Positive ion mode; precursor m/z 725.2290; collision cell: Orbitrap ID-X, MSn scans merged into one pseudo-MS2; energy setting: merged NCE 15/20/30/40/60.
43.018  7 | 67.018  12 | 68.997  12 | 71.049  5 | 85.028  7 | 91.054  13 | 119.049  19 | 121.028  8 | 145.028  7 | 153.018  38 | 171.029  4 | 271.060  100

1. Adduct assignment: [M+H]+
2. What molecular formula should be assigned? C33H40O18
3. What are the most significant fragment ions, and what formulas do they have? 271.060 C15H11O5+, 153.018 C7H5O4+, 145.028 C9H5O2+, 121.028 C7H5O2+, 119.049 C8H7O+, 68.997 C3HO2+, 67.018 C4H3O+, 43.018 C2H3O+
4. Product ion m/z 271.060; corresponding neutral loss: C18H30O13
5. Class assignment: Flavonoids / Flavonoid glycosides
6. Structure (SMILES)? CC1OC(OCC2OC(Oc3cc(O)c4c(=O)cc(-c5ccc(O)cc5)oc4c3)C(OC3OC(C)C(O)C(O)C3O)C(O)C2O)C(O)C(O)C1O
7. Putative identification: Ligustroflavone
